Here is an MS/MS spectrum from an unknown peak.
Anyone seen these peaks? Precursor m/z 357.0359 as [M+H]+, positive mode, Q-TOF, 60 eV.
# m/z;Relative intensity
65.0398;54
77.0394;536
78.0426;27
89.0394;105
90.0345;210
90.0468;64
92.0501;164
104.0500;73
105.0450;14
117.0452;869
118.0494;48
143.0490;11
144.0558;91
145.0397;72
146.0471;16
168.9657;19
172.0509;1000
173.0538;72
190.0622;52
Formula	C16H13BrN4O
Smiles	Brc1cc(C)ccc1NC(=O)c1ncn(-c2ccccc2)n1
